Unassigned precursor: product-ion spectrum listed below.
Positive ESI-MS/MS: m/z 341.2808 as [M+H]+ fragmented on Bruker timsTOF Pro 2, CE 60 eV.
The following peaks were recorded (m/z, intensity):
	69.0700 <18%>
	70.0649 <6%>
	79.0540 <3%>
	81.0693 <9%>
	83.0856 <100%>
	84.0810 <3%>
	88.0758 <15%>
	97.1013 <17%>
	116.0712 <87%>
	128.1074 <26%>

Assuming [M+H]+, what neutral mass results? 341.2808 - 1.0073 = 340.2735 Da.
Considering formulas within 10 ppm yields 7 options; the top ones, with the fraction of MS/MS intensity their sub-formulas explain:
C19H36N2O3 +2.7 ppm, 100%
C17H33FN6 -4.6 ppm, 69%
C12H33FN8O2 +7.3 ppm, 5%
C24H36O -9.1 ppm, 52%
Peak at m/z 116.0712: consistent with C5H10NO2+ from C19H36N2O3, impossible for C17H33FN6.
Record: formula C19H36N2O3; mass accuracy +2.7 ppm; RDBE 3; chosen by fragment support.
Given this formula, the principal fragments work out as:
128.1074 C7H14NO+, loss of C12H23NO2
116.0712 C5H10NO2+, loss of C14H27NO
97.1013 C7H13+, loss of C12H24N2O3
88.0758 C4H10NO+, loss of C15H27NO2
83.0856 C6H11+, loss of C13H26N2O3
81.0693 C6H9+, loss of C13H28N2O3
69.0700 C5H9+, loss of C14H28N2O3
Explained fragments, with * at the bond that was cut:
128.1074 *CC(C)N1CCOCC1
116.0712 *OCC(=O)NCC(*)C
97.1013 *C1CCC(C)CC1*
88.0758 *N1CCOCC1
The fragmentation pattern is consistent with CC1CCC(C(C)C)C(OCC(=O)NCC(C)N2CCOCC2)C1, formula C19H36N2O3.
